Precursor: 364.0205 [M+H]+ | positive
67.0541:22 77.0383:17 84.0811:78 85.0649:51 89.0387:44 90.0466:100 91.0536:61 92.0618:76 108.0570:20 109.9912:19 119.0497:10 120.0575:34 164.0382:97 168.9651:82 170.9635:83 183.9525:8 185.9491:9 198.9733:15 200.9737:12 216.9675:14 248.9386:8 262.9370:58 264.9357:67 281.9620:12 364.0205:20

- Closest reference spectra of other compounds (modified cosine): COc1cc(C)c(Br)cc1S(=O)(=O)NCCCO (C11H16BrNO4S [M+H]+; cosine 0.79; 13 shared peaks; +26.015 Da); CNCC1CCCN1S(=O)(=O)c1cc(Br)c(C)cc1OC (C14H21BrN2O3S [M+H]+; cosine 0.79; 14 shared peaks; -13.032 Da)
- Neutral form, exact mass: 363.0140
- Molecular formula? C13H18BrNO4S
- Which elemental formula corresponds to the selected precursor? C13H19BrNO4S+
- Peaks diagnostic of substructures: 77.0383 = phenyl
- Anyone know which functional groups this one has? methoxy, sulfonamide, benzene ring, aryl bromide
- Structure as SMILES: COc1cc(C)c(Br)cc1S(=O)(=O)NCC1CCCO1
- MS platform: Bruker timsTOF Pro 2
- Which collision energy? 20/40/60 eV combined
- CCS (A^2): 170.8
